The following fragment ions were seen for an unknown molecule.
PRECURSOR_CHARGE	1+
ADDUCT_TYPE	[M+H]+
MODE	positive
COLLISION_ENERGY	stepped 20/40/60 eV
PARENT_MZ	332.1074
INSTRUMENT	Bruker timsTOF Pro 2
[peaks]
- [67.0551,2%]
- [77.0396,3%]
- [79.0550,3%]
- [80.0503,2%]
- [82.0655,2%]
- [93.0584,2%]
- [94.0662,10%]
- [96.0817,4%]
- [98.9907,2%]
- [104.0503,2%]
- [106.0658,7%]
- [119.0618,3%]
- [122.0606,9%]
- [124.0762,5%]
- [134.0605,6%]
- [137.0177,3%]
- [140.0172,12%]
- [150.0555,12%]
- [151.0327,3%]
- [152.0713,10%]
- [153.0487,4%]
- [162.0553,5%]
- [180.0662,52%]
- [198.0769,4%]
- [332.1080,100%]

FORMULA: C16H17N3O3S
SMILES: c1ccnc2c1N(C(=O)c1coc(C3CCOCC3)n1)CCS2
